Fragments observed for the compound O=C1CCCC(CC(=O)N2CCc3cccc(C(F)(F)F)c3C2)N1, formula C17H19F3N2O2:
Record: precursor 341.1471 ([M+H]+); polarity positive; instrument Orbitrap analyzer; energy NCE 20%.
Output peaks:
#MZ	Intensity	Annotation
341.147	1.00	C17H20F3N2O2+
244.094	0.49	C12H13F3NO+
202.084	0.36	C10H11F3N+
98.060	0.30	C5H8NO+
140.071	0.16	C7H10NO2+
224.088	0.07	C12H12F2NO+
182.078	0.06	C10H10F2N+
321.141	0.04	C17H19F2N2O2+
124.076	0.03	C7H10NO+
178.067	0.03
